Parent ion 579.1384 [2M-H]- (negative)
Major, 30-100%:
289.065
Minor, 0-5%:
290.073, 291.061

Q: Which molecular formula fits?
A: C14H14N2O3S
Q: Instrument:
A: Bruker timsTOF Pro 2
Q: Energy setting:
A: 20 eV
Q: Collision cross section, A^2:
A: 234.0
